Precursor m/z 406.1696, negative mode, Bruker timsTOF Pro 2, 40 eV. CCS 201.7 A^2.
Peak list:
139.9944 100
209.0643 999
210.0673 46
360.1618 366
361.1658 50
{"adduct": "[M+HCOO]-", "neutral_losses": "CH2O2 (formic acid from the adduct) to 360.1618", "formula": "C20H27NO3S", "groups": "amide, sulfone, benzene ring", "smiles": "O=C(NCC1(C2CC2)CCC1)c1ccc(S(=O)(=O)C2CCCC2)cc1"}
